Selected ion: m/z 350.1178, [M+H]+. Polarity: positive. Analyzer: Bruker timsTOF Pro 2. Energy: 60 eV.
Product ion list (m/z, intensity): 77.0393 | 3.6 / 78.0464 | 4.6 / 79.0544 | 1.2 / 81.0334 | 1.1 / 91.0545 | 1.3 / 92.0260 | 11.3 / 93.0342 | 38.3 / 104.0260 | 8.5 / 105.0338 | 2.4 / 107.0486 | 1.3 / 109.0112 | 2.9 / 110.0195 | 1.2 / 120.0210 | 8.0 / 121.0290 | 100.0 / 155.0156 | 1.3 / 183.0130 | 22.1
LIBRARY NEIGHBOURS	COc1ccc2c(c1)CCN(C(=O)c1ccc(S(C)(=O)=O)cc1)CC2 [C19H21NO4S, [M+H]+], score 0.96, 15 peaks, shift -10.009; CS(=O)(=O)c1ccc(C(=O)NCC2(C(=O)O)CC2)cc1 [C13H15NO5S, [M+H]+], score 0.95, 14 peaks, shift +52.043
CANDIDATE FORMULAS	C16H25ClFNS2 (+1.2 ppm), C16H19N3O4S (+2.6 ppm), C12H25ClFNO5S (-5.9 ppm); 88 CHNOPSFCl formulas within 10 ppm
FORMULA	C16H19N3O4S
FRAGMENTS	183.0130 C8H7O3S+; 93.0342 C6H5O+; 78.0464 C6H6+; 77.0393 C6H5+
SMILES	C1CC(c2noc(C)n2)CN(C(=O)c2ccc(S(C)(=O)=O)cc2)C1
NAME	1-(4-methanesulfonylbenzoyl)-3-(5-methyl-1,2,4-oxadiazol-3-yl)piperidine
